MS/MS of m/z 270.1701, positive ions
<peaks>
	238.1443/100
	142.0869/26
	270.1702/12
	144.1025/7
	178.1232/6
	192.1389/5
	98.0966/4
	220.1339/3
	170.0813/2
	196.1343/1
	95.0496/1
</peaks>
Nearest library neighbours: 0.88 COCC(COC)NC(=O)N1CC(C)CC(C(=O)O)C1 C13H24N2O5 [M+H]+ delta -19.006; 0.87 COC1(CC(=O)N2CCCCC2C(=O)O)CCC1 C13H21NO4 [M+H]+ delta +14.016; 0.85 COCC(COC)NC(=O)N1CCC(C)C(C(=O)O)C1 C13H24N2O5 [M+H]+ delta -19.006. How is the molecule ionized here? [M+H]+. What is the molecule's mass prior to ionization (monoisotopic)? 269.1627. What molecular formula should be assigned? C14H23NO4. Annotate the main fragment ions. 238.1443 C13H20NO3+, 192.1389 C12H18NO+, 178.1232 C11H16NO+, 144.1025 C7H14NO2+, 142.0869 C7H12NO2+. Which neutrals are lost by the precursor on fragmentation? CH4O (methanol) to 238.1443. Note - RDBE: 4. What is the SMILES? COC1(CC(=O)N2CCCC(C)(C(=O)O)C2)CCC1. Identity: 1-[2-(1-methoxycyclobutyl)acetyl]-3-methylpiperidine-3-carboxylic acid. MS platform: Bruker timsTOF Pro 2. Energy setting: 20 eV. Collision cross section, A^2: 158.9.
